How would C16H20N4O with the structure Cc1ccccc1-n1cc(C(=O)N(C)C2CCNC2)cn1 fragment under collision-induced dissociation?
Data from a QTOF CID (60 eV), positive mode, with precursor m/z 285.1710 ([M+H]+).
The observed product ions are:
77.040	22	C6H5+
89.039	16	C7H5+
91.055	96	C7H7+
103.055	45
116.050	21
118.066	23
130.066	100
131.061	15
140.050	14	C10H6N+
142.053	69	C9H6N2+
143.061	19	C9H7N2+
156.069	18	C10H8N2+
157.076	24	C10H9N2+
158.061	14
159.057	17	C9H7N2O+
185.071	81	C11H9N2O+
